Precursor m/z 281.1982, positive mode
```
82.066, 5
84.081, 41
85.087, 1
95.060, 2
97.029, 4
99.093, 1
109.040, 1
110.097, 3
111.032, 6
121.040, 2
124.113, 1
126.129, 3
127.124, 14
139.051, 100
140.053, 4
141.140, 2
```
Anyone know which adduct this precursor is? [M+H]+
Which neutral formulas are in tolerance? C11H25FN4O3 (-0.5 ppm), C14H24N4O2 (+3.6 ppm), C9H25ClN8 (+6.6 ppm), C11H28N4O2S (-8.5 ppm), C9H22F2N8 (-9.4 ppm); 8 CHNOPSFCl formulas within 10 ppm
Assigned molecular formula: C14H24N4O2
What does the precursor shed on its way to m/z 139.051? C8H18N2
Any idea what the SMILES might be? CC1CN(C(C)C)CC1NCc1cc(C(=O)O)nn1C
Instrument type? Bruker timsTOF Pro 2
CE: 40 eV
CCS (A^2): 162.7
